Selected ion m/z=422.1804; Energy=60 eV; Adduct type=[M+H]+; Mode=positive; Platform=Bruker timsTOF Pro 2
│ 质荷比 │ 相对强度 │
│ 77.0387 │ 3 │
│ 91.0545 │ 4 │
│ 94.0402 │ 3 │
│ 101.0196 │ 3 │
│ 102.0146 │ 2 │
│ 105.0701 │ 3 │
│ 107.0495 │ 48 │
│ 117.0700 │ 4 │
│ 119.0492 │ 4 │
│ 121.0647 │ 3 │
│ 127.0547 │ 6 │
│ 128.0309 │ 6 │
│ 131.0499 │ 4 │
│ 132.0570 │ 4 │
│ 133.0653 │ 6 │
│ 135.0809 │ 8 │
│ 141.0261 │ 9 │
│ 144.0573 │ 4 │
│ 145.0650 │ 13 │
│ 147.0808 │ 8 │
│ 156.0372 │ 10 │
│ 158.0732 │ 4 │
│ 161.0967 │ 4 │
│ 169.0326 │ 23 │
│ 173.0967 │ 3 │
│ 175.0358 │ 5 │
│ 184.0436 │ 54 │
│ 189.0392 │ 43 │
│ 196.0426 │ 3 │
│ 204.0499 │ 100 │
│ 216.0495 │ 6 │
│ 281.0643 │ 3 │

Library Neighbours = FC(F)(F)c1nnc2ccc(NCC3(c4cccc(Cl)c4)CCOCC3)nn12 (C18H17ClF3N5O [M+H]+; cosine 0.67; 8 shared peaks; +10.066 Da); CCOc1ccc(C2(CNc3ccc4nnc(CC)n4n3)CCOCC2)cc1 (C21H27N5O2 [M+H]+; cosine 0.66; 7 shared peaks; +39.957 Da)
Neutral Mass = 421.1726
Candidate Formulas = C22H26ClF2N3O (-0.3 ppm), C17H32ClN5OS2 (-1.3 ppm), C20H22F3N5O2 (+1.3 ppm), C12H26F3N7O4S (+2.9 ppm), C12H30ClFN7O4P (-9.1 ppm); 133 CHNOPSFCl formulas within 10 ppm
Formula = C20H22F3N5O2
Fragments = 204.0499 C6H5F3N5+, 189.0392 C6H4F3N4+, 169.0326 C6H3F2N4+, 145.0650 C10H9O+, 107.0495 C7H7O+
Name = N-{[4-(4-ethoxyphenyl)oxan-4-yl]methyl}-3-(trifluoromethyl)-[1,2,4]triazolo[4,3-b]pyridazin-6-amine
Smiles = CCOc1ccc(C2(CNc3ccc4nnc(C(F)(F)F)n4n3)CCOCC2)cc1
